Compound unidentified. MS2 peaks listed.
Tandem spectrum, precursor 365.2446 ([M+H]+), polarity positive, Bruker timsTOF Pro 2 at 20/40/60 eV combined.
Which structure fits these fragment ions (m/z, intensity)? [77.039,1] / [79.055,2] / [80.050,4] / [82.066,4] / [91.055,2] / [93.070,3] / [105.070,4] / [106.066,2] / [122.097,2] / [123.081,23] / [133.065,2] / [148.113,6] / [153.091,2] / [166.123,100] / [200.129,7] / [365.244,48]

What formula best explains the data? C20H32N2O4
Proposed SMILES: COC(=O)C1(CNC(=O)C2CCCC23CCNCC3)CC12CCOCC2
